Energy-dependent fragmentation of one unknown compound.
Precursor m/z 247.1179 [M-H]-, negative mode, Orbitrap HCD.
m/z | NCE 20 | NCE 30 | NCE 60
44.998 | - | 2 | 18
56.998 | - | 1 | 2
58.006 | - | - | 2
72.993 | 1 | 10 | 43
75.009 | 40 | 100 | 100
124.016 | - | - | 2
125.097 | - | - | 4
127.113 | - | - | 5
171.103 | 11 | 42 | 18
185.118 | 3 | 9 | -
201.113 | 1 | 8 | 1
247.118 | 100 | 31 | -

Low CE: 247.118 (C11H19O6-) most intense. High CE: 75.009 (C2H3O3-) most intense.
Annotated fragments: 171.103 C9H15O3-; 75.009 C2H3O3-; 72.993 C2HO3-; 44.998 CHO2-. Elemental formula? C11H20O6. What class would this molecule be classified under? Organic acids and derivatives > Hydroxy acids and derivatives. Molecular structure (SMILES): O=C(O)CCCCCCCC(O)C(O)C(=O)O.
